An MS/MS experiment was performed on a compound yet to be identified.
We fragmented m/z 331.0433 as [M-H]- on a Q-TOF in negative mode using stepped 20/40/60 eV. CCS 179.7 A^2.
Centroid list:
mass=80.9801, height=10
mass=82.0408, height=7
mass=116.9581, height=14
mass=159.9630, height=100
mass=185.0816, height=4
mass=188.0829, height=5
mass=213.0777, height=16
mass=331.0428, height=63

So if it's [M-H]-, the molecule itself is 331.0433 + 1.0073 = 332.0506 Da.
formula_candidates=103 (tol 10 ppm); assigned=C15H13ClN4OS; error=+2.2 ppm; rdbe=11
MS2 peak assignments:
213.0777 C11H9N4O-, loss of C4H3ClS
159.9630 C5H3ClNOS-, loss of C10H9N3
116.9581 C4H2ClS-, loss of C11H10N4O
82.0408 C3H4N3-, loss of C12H8ClNOS
80.9801 C4HS-, loss of C11H11ClN4O
Conclusion: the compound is Cc1nc(C(NC(=O)c2ccc(Cl)s2)c2ccccc2)n[nH]1, formula C15H13ClN4OS.
